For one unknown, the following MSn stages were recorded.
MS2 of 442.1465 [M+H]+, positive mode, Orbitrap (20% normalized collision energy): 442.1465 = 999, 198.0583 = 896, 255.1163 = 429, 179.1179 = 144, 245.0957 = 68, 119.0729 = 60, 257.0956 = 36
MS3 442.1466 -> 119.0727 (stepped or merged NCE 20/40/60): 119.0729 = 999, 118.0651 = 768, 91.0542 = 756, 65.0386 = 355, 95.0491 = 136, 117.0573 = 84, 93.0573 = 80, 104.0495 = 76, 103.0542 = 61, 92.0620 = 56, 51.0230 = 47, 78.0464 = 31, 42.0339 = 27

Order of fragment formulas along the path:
C19H28N3O5S2+ -(C11H19N2O5S2)-> C8H9N+
Q: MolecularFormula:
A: C19H27N3O5S2
Q: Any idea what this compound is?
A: Dofetilide
Q: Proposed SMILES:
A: c1(OCCN(C)CCc2ccc(NS(C)(=O)=O)cc2)ccc(NS(C)(=O)=O)cc1
